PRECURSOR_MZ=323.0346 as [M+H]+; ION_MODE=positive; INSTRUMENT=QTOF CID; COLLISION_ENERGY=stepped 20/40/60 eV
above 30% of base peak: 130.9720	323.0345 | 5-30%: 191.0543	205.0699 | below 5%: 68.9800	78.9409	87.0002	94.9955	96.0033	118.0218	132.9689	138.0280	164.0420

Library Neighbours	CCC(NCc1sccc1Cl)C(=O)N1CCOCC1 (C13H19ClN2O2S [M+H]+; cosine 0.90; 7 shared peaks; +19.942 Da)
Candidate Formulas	C11H10ClF3N4S (+2.0 ppm), C10H14ClF3O4S (+6.2 ppm), C22H7FS (+6.4 ppm), C8H6ClF3N8O (-9.9 ppm); 105 CHNOPSFCl formulas within 10 ppm
Formula	C11H10ClF3N4S
Precursor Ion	C11H11ClF3N4S+
Fragments	205.0699 C7H8F3N4+; 191.0543 C6H6F3N4+; 130.9720 C5H4ClS+
Rdbe	7
Smiles	FC(F)(F)c1nnc2n1CCN(Cc1cc(Cl)cs1)C2
Name	7-[(4-chlorothiophen-2-yl)methyl]-3-(trifluoromethyl)-5H,6H,7H,8H-[1,2,4]triazolo[4,3-a]pyrazine
